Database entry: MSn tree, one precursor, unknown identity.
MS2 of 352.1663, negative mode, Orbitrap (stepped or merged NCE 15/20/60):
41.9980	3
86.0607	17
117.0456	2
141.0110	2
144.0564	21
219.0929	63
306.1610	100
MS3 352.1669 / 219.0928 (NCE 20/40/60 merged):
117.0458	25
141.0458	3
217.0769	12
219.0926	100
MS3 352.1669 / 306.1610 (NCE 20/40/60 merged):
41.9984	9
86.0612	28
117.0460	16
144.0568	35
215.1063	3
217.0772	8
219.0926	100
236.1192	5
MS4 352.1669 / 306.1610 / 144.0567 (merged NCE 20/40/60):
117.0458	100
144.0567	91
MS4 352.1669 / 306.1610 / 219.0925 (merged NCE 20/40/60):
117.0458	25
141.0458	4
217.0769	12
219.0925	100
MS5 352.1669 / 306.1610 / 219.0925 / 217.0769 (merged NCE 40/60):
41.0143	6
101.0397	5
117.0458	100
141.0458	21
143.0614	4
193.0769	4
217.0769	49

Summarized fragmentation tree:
C20H22N3O3-, minus C5H11NO3 gives C15H11N2-
C20H22N3O3-, minus CH2O2 gives C19H20N3O-, minus C11H14O gives C8H6N3-
C20H22N3O3-, minus CH2O2 gives C19H20N3O-, minus C4H9NO gives C15H11N2-, minus H2 gives C15H9N2-
{"adduct": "[M+HCOO]-", "formula": "C19H21N3O", "smiles": "CC(C)C(=O)NC(Cc1ccccc1)c1nc2ccccc2[nH]1"}
